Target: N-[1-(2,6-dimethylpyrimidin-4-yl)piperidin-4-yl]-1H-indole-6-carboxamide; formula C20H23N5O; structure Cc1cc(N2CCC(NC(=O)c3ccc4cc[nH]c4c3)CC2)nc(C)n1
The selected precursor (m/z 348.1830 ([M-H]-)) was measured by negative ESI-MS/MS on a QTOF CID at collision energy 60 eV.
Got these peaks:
- >30%: 116.0509 [C8H6N-]
- 5-30%: 115.0426 [C8H5N-], 141.0464 [C9H5N2-]
- <5%: 114.0349 [C8H4N-], 159.0563 [C9H7N2O-]
